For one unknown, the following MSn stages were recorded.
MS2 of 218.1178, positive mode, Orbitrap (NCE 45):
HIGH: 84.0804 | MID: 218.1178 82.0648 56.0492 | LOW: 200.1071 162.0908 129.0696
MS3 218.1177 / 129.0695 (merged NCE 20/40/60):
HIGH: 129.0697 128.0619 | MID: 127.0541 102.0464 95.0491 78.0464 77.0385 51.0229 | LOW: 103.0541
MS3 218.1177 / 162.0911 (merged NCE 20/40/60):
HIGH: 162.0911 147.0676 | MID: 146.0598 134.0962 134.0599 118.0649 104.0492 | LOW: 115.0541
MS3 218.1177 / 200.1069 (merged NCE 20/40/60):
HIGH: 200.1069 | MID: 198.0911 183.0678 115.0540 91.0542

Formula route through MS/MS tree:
C13H16NO2+, minus C3H7NO2 gives C10H9+
C13H16NO2+, minus C3H4O gives C10H12NO+
C13H16NO2+, minus H2O gives C13H14NO+
1. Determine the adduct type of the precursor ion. [M+H]+
2. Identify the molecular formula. C13H15NO2
3. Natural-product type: Alkaloids / Lysine alkaloids
4. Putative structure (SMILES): C12=CC(=O)OC13CC(C=C2)N1CCCCC13
